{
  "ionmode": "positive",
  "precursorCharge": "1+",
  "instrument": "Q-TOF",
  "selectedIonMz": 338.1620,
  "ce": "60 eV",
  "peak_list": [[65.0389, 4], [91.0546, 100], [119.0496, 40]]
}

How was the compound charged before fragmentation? [M+H]+. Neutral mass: 337.1539. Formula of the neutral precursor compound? C18H19N5O2. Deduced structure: Cc1ccc(C(=O)N2CCCC(c3nc(-c4ncc[nH]4)no3)C2)cc1. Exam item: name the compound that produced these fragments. 3-[3-(1H-imidazol-2-yl)-1,2,4-oxadiazol-5-yl]-1-(4-methylbenzoyl)piperidine.
